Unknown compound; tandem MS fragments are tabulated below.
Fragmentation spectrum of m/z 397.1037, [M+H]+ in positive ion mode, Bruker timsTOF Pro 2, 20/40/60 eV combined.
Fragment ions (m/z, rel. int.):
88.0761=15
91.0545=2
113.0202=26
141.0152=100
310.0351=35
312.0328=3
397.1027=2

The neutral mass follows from [M+H]+ as 397.1037 - 1.0073 = 396.0964 Da.
Elemental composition C18H18F2N2O4S (+2.2 ppm, RDBE 10), picked from 206 formulas within 10 ppm.
Fragment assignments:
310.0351 C14H10F2NO3S+, loss of morpholine (C4H9NO)
141.0152 C7H3F2O+, loss of C11H16N2O3S
113.0202 C6H3F2+, loss of C12H16N2O4S
88.0761 C4H10NO+, loss of C14H9F2NO3S
Top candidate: 3,5-difluoro-N-{[2-(morpholine-4-sulfonyl)phenyl]methyl}benzamide, C18H18F2N2O4S, SMILES O=C(NCc1ccccc1S(=O)(=O)N1CCOCC1)c1cc(F)cc(F)c1
